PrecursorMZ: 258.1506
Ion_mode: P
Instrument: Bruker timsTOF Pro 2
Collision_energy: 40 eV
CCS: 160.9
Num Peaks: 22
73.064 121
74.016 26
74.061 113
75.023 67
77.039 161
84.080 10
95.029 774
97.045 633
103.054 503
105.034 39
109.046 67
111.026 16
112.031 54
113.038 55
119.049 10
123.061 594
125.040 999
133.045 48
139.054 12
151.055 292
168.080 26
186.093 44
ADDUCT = [M+H]+
CANDIDATE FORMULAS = C13H20FNO3 (+2.3 ppm), C11H22F3NS (+3.2 ppm), C13H23NO2S (-6.3 ppm); 11 CHNOPSFCl formulas within 10 ppm
FORMULA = C13H20FNO3
FRAGMENTS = 151.055 C9H8FO+; 125.040 C7H6FO+; 123.061 C8H8F+; 103.054 C8H7+; 97.045 C6H6F+; 95.029 C6H4F+; 77.039 C6H5+; 73.064 C4H9O+
DIAGNOSTIC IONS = 109.046 = fluorobenzyl; 77.039 = phenyl
SMILES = CC(C)(CO)NCC(O)COc1ccc(F)cc1
